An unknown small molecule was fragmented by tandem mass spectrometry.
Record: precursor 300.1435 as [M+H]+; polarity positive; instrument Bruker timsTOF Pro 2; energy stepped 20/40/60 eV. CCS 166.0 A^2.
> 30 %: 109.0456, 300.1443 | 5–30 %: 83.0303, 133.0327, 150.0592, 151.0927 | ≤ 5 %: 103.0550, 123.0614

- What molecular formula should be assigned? C15H22FNO2S
- Predicted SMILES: CC(C)(CNC1CCCS(=O)(=O)C1)c1ccccc1F
